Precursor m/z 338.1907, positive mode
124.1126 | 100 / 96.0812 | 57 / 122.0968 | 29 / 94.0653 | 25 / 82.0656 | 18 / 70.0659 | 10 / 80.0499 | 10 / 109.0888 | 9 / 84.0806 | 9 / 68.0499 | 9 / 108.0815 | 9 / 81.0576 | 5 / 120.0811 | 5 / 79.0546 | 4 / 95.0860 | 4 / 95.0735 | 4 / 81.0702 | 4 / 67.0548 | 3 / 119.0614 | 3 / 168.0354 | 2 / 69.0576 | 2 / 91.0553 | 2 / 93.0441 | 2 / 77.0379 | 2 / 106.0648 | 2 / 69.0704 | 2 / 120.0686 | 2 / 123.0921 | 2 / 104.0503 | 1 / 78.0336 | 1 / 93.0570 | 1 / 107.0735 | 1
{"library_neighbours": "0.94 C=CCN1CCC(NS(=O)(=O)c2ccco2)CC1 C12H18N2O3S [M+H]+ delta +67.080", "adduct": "[M+H]+", "formula": "C17H27N3O2S", "smiles": "C=CCN1CCC(Nc2ccc(S(=O)(=O)C(C)(C)C)nc2)CC1", "name": "6-(2-methylpropane-2-sulfonyl)-N-[1-(prop-2-en-1-yl)piperidin-4-yl]pyridin-3-amine", "instrument": "Bruker timsTOF Pro 2", "collision_energy": "60 eV", "ccs": "190.4"}
